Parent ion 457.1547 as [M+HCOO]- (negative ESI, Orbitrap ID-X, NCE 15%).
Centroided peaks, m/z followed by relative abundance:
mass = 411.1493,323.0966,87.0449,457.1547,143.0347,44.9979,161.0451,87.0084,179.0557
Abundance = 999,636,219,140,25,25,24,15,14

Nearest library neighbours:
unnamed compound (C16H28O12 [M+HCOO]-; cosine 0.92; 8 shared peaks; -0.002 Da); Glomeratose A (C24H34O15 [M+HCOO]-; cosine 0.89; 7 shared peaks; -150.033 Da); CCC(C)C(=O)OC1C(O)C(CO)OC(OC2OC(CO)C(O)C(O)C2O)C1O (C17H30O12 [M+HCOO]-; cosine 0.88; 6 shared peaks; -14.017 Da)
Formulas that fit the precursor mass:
C13H28N6O5S2 (+0.6 ppm), C19H18F2N8O (-1.6 ppm), C21H27ClF2N2S (+3.3 ppm), C16H28O12 (-3.8 ppm); 79 CHNOPSFCl formulas within 5 ppm
Elemental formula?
C16H28O12
MS2 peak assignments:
411.1493 C16H27O12-, 323.0966 C12H19O10-, 87.0449 C4H7O2-
Which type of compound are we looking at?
Organooxygen compounds / Carbohydrates and carbohydrate conjugates
Structure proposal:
CC(C)C(=O)OC1C(O)C(CO)OC(OC2OC(CO)C(O)C(O)C2O)C1O
Proposed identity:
alpha-D-Glucopyranoside, alpha-D-glucopyranosyl, 3-(2-methylpropanoate)
